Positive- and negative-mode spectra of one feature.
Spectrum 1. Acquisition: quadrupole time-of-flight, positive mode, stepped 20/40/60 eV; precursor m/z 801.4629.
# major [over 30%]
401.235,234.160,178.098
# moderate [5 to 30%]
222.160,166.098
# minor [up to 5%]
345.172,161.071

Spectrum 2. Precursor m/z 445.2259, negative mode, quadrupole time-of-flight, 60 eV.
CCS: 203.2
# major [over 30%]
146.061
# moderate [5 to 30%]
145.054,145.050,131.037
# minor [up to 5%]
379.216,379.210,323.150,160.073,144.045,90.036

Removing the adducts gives 400.2278 from 801.4629 as [2M+H]+; 400.2277 from 445.2259 as [M+HCOO]-.
FORMULA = C22H29FN4O2
FRAGMENTS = from the [M+HCOO]- precursor, 146.061 C9H8NO-
SMILES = CC(C(=O)NCC1CC(=O)N(C(C)(C)C)C1c1cnn(C)c1)c1ccccc1F
